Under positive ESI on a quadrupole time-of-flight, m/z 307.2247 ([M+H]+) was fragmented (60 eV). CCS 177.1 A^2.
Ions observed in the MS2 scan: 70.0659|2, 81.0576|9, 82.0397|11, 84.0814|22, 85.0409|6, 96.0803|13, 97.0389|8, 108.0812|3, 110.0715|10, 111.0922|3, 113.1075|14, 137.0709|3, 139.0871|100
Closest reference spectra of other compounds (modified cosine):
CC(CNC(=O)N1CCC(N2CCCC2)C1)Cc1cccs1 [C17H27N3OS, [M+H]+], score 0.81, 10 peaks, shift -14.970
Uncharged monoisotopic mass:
306.2168
Possible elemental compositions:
C15H26N6O (+2.0 ppm), C15H34N2S2 (+3.5 ppm), C20H28F2 (+5.0 ppm), C19H30O3 (-6.8 ppm); 12 CHNOPSFCl formulas within 10 ppm
Formula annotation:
C15H26N6O
MS2 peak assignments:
139.0871 C7H11N2O+, 113.1075 C6H13N2+, 110.0715 C5H8N3+, 97.0389 C4H5N2O+, 96.0803 C6H10N+, 84.0814 C5H10N+, 82.0397 C3H4N3+, 81.0576 C5H7N+
Top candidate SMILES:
CCn1ncc(CNC(=O)N2CC(N3CCCC3)CC2C)n1
Any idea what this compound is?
N-[(2-ethyl-2H-1,2,3-triazol-4-yl)methyl]-5'-methyl-[1,3'-bipyrrolidine]-1'-carboxamide
